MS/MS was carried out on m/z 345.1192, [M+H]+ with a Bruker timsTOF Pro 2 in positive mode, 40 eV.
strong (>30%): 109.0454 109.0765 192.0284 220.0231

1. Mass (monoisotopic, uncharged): 344.1107
2. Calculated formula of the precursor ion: C17H18FN4OS+
3. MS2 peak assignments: 220.0231 C11H7FNOS+, 192.0284 C10H7FNS+, 109.0765 C6H9N2+, 109.0454 C7H6F+
4. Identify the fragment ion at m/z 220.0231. C11H7FNOS+
5. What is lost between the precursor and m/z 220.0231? C6H11N3
6. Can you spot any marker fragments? 109.0454 = fluorobenzyl
7. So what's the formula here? C17H17FN4OS
8. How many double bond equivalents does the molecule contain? 11
9. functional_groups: amide, benzene ring, pyrazole, thiazole, aryl fluoride
10. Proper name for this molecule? 2-[(2-fluorophenyl)methyl]-N-[2-(1-methyl-1H-pyrazol-5-yl)ethyl]-1,3-thiazole-5-carboxamide
11. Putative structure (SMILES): Cn1nccc1CCNC(=O)c1cnc(Cc2ccccc2F)s1
